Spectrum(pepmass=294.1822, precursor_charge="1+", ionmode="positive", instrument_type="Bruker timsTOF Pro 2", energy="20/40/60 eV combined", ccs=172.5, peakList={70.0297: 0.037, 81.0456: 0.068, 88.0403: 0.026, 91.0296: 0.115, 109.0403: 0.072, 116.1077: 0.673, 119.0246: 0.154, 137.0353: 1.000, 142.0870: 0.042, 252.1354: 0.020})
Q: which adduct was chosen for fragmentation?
[M+H]+
Neutral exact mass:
293.1739
Elemental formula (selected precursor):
C15H24N3O3+
What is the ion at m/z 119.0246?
C6H3N2O+
Which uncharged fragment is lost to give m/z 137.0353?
C9H19NO
Q: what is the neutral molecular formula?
C15H23N3O3
Structure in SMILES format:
CCC1COCCN1C(=O)Nc1cccnc1OC(C)C
Proper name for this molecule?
3-ethyl-N-[2-(propan-2-yloxy)pyridin-3-yl]morpholine-4-carboxamide
